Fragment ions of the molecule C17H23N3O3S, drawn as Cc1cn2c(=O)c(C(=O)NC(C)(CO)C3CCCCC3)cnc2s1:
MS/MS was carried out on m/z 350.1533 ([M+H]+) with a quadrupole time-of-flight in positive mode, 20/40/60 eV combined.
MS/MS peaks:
Peak m/z|RelativeIntensity|Annotation
81.070|3|C6H9+
98.006|3|
125.017|33|C5H5N2S+
192.024|3|C8H6N3OS+
193.008|100|C8H5N2O2S+
210.034|32|
332.144|5|C17H22N3O2S+
350.154|5|C17H24N3O3S+
Collision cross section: 183.7
